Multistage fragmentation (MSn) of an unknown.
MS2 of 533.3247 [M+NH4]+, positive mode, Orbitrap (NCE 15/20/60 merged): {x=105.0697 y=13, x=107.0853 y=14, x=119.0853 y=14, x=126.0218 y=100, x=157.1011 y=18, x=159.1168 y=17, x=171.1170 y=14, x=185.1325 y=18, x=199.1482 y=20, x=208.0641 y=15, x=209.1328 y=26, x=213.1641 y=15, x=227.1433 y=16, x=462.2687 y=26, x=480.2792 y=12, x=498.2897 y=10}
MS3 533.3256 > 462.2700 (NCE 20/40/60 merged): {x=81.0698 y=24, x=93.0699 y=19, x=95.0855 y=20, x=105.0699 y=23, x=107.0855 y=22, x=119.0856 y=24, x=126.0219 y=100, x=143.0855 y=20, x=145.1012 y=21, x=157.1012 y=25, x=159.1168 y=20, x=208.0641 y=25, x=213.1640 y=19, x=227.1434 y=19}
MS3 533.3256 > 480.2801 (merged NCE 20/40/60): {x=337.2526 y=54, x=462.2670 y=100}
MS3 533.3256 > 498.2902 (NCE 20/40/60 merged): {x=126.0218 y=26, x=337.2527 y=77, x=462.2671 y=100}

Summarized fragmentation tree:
C26H49N2O7S+ -(H9NO3)-> C26H40NO4S+
C26H49N2O7S+ -(H7NO2)-> C26H42NO5S+
C26H49N2O7S+ -(H5NO)-> C26H44NO6S+
Which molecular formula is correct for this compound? C26H45NO7S. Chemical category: Steroids and steroid derivatives. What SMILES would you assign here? CC(CCC(=O)NCCS(=O)(=O)O)C1CCC2C3C(O)CC4CC(O)CCC4(C)C3CC(O)C12C. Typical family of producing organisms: Hominidae.
